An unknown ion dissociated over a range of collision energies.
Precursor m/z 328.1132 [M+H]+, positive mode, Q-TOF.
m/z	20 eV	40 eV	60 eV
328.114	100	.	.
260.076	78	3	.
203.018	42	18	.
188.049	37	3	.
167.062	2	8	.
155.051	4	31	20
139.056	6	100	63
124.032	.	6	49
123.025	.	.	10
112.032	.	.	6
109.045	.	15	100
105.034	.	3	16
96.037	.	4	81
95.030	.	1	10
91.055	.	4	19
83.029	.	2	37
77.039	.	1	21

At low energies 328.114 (C14H19FN3O3S+) dominates the spectrum; 109.045 (C7H6F+) does so at high energies.
Q: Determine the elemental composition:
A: C14H18FN3O3S
Q: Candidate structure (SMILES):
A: COc1ccc(S(=O)(=O)N(C)CCn2cccn2)c(C)c1F
